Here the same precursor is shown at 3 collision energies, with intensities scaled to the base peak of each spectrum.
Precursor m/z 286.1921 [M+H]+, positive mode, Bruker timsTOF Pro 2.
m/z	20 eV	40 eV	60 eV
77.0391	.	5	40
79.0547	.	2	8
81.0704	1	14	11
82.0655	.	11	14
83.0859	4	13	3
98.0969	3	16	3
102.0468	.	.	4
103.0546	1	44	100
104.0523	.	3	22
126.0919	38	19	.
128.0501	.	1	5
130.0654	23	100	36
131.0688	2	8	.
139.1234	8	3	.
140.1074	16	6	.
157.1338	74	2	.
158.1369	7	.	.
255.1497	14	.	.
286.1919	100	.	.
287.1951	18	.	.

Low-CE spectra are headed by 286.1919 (C17H24N3O+); high-CE spectra are headed by 103.0546 (C8H7+).
{"formula": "C17H23N3O", "smiles": "CNC(=O)C1CCCCC1NC(C)c1cccc(C#N)c1", "name": "2-{[1-(3-cyanophenyl)ethyl]amino}-N-methylcyclohexane-1-carboxamide"}
